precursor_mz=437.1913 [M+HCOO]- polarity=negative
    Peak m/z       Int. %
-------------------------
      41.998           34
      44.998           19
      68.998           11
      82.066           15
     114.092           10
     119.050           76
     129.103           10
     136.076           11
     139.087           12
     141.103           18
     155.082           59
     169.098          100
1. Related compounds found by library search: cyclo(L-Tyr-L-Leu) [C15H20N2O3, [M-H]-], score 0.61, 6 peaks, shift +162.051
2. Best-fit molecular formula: C20H28N2O6
3. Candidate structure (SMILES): CCOC(=O)C1OC1C(=O)NC(CC(C)C)C(=O)NCCc1ccc(O)cc1
4. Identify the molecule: JPM-OEt
5. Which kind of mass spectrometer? Orbitrap ID-X
6. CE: NCE 60
